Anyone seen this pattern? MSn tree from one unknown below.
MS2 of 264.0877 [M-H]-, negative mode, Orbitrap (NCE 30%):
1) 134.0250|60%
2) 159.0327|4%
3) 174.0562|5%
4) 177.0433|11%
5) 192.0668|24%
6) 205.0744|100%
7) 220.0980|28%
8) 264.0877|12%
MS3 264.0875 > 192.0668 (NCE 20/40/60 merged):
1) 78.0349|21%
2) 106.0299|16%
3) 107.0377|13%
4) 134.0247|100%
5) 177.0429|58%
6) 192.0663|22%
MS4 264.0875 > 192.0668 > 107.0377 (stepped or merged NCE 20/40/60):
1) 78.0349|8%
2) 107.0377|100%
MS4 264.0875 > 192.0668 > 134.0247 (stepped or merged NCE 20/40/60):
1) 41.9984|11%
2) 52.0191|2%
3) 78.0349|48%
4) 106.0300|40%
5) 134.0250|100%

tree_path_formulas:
C13H14NO5- -(C3H4O2)-> C10H10NO3- -(C4H5O2)-> C6H5NO-
C13H14NO5- -(C3H4O2)-> C10H10NO3- -(C3H6O)-> C7H4NO2-
- What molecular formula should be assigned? C13H15NO5
- Common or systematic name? 5-methoxy-2-[(2S)-oxolane-2-amido]benzoic acid
- Canonical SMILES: COc1ccc(NC(=O)C2CCCO2)c(C(=O)O)c1
